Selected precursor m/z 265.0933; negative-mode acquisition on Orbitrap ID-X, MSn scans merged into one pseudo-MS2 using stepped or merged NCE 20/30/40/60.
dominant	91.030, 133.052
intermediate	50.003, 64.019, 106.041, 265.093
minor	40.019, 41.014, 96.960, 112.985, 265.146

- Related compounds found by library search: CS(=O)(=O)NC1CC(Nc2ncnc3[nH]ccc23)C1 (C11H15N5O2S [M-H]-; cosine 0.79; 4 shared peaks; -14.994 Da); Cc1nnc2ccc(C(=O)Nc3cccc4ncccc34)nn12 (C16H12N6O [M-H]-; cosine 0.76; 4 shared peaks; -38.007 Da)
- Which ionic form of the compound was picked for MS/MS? [M-H]-
- Chemical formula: C11H14N4O4
- Top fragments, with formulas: 133.052 C6H5N4-
- Detected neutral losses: C5H8O4 (an anhydropentose) to 133.052
- Class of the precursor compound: Nucleosides, nucleotides, and analogues / Pyrrolopyrimidine nucleosides and nucleotides
- Suggested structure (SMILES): Nc1ncnc2c1ccn2C1OC(CO)C(O)C1O
- Which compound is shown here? tubercidin
- In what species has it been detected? Streptomyces tubercidicus, Plectonema radiosum and 2 more
